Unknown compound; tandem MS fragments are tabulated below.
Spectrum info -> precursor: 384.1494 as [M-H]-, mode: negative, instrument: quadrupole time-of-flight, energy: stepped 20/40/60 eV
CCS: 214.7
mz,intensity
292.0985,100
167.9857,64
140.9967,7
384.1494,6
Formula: C21H24ClN3O2
Groups: amide; secondary amine; benzene ring; pyridine; piperidine; pyrrolidine; aryl chloride
Smiles: O=C(CC1CC2CCC(C1)N2)Nc1ccc(OCc2cccnc2)c(Cl)c1
